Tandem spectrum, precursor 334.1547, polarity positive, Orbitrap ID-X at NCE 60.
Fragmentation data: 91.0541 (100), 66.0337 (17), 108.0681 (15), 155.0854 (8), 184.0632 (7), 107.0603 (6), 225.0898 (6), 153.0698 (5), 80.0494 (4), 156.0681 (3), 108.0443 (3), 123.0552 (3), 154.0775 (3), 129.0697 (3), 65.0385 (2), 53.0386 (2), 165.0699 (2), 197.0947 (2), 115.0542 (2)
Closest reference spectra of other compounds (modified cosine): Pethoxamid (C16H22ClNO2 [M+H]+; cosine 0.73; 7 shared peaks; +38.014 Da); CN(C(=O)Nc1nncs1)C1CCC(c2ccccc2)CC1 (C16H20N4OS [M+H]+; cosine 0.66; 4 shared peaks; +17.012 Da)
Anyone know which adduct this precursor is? [M+H]+
What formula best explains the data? C20H19N3O2
Diagnostic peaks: 91.0541 = benzyl/tropylium
Structure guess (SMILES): Cc1ncnc(C(=O)Nc2ccc(OCc3ccccc3)cc2)c1C
